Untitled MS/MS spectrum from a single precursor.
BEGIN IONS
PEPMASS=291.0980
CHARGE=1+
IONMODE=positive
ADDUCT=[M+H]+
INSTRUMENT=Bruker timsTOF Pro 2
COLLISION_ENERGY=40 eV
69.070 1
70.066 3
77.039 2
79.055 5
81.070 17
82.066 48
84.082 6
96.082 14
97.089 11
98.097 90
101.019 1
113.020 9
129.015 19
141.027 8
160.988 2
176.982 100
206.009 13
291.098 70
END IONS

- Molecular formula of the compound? C12H16F2N2O2S
- Any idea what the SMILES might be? O=S(=O)(NCC1CCCNC1)c1c(F)cccc1F
